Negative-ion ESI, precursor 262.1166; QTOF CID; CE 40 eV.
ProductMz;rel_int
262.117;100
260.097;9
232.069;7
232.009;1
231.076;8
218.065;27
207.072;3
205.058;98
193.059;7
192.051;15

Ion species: [M-H]-. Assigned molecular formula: C14H15F2N3. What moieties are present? secondary amine, benzene ring, piperidine, imidazole, aryl fluoride. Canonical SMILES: Fc1ccc(-c2cnc(C3CCNCC3)[nH]2)cc1F.
